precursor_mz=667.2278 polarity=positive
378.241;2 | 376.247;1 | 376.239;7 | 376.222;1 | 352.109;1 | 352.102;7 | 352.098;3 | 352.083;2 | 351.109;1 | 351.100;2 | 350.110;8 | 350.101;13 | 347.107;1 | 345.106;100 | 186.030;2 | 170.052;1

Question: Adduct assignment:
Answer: [2M+Na]+
Question: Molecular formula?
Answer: C16H14N6O2
Question: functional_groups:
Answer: amide, benzene ring, pyridine
Question: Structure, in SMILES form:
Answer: Cc1cccc(-n2cc(C(=O)Nc3cnccc3C(N)=O)nn2)c1
Question: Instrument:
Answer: Bruker timsTOF Pro 2
Question: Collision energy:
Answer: 40 eV
Question: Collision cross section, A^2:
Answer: 250.9
